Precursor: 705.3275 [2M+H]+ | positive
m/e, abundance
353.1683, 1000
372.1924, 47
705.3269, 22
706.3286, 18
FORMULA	C18H22F2N2O3
INSTRUMENT	Bruker timsTOF Pro 2
COLLISION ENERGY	20 eV
CCS	256.8
